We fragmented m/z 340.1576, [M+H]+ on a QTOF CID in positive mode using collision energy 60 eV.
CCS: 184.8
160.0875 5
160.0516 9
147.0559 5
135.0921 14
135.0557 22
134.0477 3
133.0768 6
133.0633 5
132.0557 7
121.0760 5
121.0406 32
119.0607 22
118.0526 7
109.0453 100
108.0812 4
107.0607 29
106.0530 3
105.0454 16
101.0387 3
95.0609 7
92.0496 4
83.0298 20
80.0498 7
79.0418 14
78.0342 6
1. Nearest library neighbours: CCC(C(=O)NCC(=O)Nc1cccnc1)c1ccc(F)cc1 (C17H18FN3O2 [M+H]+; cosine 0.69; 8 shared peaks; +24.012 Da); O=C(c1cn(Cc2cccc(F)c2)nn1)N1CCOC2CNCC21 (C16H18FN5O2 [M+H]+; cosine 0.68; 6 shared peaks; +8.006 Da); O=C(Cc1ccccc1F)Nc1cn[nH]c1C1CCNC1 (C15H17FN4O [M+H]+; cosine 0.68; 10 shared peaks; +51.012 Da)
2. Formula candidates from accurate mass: C18H18FN5O (+2.3 ppm), C10H19F6N5O (+2.8 ppm), C14H23F2NO6 (+2.9 ppm), C18H21N5S (-4.3 ppm), C17H22FNO5 (+6.3 ppm); 41 CHNOPSFCl formulas within 10 ppm
3. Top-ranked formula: C18H18FN5O
4. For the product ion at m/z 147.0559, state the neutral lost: C10H12FN3
5. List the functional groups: amide, benzene ring, pyridine, aryl fluoride
6. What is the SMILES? CC(C)N(C(=O)c1cn(Cc2cccc(F)c2)nn1)c1cccnc1
